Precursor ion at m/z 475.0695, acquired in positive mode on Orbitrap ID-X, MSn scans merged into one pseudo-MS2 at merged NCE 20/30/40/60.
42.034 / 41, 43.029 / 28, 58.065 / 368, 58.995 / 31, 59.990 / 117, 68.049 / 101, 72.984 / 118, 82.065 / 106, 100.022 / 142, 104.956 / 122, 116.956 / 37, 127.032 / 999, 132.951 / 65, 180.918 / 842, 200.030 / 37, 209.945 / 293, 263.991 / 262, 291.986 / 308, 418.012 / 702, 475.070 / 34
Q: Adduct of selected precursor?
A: [M+H]+
Q: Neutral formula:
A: C18H23ClN4O3S3
Q: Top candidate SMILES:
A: C1CC(C(=O)Nc2nc3c(s2)CN(CC)CC3)CCN1S(=O)(=O)c1ccc(Cl)s1
